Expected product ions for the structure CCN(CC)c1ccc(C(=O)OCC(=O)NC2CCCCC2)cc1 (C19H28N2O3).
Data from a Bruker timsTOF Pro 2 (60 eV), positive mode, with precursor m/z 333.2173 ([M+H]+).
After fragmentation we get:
mz	intensity	Ion
148.0762	100	C9H10NO+
150.0553	35	C8H8NO2+
120.0810	21	C8H10N+
92.0494	12	C6H6N+
164.0709	11	C9H10NO2+
77.0385	8	C6H5+
165.0779	6	C9H11NO2+
91.0543	6	C7H7+
103.0541	6	C8H7+
118.0653	5	C8H8N+
122.0967	5	C8H12N+
93.0696	4	C7H9+
120.0443	4
132.0448	4	C8H6NO+
119.0727	4	C8H9N+
79.0542	3	C6H7+
94.0648	3	C6H8N+
106.0650	3	C7H8N+
207.0763	3
105.0573	3	C7H7N+
